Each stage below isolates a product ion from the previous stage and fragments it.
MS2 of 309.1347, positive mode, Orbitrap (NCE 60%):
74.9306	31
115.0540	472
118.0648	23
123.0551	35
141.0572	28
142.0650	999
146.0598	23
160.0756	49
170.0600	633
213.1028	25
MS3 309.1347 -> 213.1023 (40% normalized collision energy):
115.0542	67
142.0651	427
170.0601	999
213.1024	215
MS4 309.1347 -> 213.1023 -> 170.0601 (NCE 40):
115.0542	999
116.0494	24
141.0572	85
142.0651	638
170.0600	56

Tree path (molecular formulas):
C17H17N4O2+ -(C4H4N2O)-> C13H13N2O+ -(C2H5N)-> C11H8NO+
Q: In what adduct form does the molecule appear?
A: [M+H]+
Q: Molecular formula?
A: C17H16N4O2
Q: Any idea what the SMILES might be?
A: O=C(NCCn1ncccc1=O)c1ccc(-n2cccc2)cc1
